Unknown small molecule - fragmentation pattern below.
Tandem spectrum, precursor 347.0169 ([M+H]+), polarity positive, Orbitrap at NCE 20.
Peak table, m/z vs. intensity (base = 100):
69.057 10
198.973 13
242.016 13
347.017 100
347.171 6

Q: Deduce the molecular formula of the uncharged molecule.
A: C11H15BrN4O2S
Q: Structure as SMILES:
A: O=S(=O)(C1CC1)N1CCN(c2ncc(Br)cn2)CC1
Q: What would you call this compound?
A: 5-bromo-2-[4-(cyclopropanesulfonyl)piperazin-1-yl]pyrimidine
